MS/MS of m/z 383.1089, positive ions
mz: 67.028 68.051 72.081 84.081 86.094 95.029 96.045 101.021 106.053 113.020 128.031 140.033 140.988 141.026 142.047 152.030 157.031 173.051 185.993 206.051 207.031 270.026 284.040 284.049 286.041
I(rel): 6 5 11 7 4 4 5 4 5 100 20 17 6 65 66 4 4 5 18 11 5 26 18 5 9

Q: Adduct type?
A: [M+H]+
Q: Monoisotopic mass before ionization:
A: 382.1008
Q: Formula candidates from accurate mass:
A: C17H17ClF2N4O2 (+2.1 ppm), C22H19FO3S (-5.9 ppm), C20H13F3N4O (-6.6 ppm), C13H22N2O9S (-7.8 ppm); 166 CHNOPSFCl formulas within 10 ppm
Q: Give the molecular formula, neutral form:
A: C17H17ClF2N4O2
Q: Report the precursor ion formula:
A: C17H18ClF2N4O2+
Q: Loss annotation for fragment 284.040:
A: C5H9NO
Q: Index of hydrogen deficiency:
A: 10
Q: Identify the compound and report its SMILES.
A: CCN1CCCN(c2cnn(-c3ccc(F)cc3F)c(=O)c2Cl)CC1=O
Q: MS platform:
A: Bruker timsTOF Pro 2
Q: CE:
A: 60 eV
Q: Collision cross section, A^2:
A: 183.4
